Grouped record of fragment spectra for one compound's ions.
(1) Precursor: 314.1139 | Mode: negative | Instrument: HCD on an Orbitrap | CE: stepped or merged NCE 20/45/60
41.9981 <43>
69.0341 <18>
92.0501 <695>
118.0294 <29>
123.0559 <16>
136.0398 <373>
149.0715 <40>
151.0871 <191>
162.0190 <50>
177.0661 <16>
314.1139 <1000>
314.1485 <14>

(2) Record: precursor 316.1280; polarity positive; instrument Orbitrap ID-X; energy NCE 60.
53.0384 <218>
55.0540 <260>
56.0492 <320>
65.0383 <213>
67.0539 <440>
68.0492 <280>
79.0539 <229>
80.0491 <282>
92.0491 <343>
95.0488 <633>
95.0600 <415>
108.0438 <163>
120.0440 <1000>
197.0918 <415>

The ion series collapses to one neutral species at 315.1212 from 314.1139 as [M-H]-; 315.1207 from 316.1280 as [M+H]+.
1. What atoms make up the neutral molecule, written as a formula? C16H17N3O4
2. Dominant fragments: from the [M+H]+ precursor, 120.0440 C7H6NO+; 95.0600 C5H7N2+; 95.0488 C6H7O+; 92.0491 C6H6N+; 79.0539 C6H7+
3. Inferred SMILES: CCc1n[nH]c(=O)c(C(=O)Nc2ccc(C(=O)O)cc2)c1CC
